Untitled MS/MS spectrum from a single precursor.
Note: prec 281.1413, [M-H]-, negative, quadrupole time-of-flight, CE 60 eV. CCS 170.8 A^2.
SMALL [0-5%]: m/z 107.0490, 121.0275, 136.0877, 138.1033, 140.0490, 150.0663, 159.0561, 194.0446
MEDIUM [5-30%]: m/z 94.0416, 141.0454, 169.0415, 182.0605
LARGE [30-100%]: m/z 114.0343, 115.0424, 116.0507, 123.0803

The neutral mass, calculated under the [M-H]- assumption, is 281.1413 + 1.0073 = 282.1486 Da.
18 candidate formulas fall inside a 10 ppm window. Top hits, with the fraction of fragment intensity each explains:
C16H18N4O +1.8 ppm, 99%
C13H19FN4O2 -2.2 ppm, 92%
C14H23N2O2P -4.0 ppm, 89%
C15H23ClN2O -4.7 ppm, 74%
C9H15FN10 +7.3 ppm, 96%
Final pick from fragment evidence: C16H18N4O, at +1.8 ppm, RDBE 10.
Fragments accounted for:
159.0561 C9H7N2O-, loss of C7H10N2
141.0454 C9H5N2-, loss of C7H12N2O
138.1033 C7H12N3-, loss of C9H5NO
136.0877 C7H10N3-, loss of C9H7NO
121.0275 C5H3N3O-, loss of C11H14N
116.0507 C8H6N-, loss of C8H11N3O
115.0424 C8H5N-, loss of C8H12N3O
114.0343 C8H4N-, loss of C8H13N3O
94.0416 C4H4N3-, loss of C12H13NO
Likely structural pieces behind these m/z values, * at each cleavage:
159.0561 *NC(=O)c1cccc2cc[nH]c12
138.1033 *Nc1cc(CCC)nn1C
136.0877 *Nc1cc(CCC)nn1C
121.0275 *C(=O)Nc1cc(*)nn1C
Spectrum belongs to N-(1-methyl-3-propyl-1H-pyrazol-5-yl)-1H-indole-7-carboxamide (C16H18N4O); structure given as CCCc1cc(NC(=O)c2cccc3cc[nH]c23)n(C)n1.
